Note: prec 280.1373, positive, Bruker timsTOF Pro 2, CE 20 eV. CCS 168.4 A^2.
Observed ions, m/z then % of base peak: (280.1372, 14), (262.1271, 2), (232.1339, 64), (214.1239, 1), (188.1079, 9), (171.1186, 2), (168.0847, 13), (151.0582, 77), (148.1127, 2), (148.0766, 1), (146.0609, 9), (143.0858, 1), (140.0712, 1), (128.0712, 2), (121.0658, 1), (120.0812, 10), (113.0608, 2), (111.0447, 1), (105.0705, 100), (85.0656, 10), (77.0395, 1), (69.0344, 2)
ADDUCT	[M+H]+
FORMULA	C15H21NO2S
SMILES	CSCc1cccc(CNC(=O)C2CCOC2C)c1
NAME	2-methyl-N-({3-[(methylsulfanyl)methyl]phenyl}methyl)oxolane-3-carboxamide
